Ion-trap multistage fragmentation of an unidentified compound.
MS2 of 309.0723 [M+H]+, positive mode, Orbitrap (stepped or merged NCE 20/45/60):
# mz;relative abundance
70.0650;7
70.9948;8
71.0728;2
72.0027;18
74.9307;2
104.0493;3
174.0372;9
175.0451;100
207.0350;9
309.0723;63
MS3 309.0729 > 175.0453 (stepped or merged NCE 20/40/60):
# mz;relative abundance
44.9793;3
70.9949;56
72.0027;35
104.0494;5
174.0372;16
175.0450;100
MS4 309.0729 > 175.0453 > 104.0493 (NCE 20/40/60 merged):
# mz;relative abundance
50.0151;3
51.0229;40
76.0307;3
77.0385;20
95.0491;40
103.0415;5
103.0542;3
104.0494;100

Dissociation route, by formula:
C14H17N2O2S2+ -(C4H8NO2S)-> C10H9NS+
{"formula": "C14H16N2O2S2", "smiles": "Cc1csc(-c2ccc(S(=O)(=O)NC3(C)CC3)cc2)n1"}
